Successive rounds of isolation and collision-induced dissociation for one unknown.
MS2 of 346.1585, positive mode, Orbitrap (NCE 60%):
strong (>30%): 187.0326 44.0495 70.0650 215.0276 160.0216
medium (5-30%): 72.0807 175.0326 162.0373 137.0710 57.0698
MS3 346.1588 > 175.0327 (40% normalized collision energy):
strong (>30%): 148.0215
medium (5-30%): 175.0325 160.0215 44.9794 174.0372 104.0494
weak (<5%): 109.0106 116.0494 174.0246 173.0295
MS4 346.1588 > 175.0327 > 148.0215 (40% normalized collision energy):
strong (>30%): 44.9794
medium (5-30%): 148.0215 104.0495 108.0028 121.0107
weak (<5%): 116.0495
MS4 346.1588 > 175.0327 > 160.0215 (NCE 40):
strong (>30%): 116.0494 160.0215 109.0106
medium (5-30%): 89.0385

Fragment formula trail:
C18H24N3O2S+ -(C9H17NO2)-> C9H7N2S+ -(CHN)-> C8H6NS+
C18H24N3O2S+ -(C9H17NO2)-> C9H7N2S+ -(HN)-> C9H6NS+
Adduct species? [M+H]+
Proposed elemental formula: C18H23N3O2S
Structure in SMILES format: CCCCOCCCN1CC(=O)C(c2nc3ccccc3s2)=C1N
State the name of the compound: (Chimeric precursor selection)
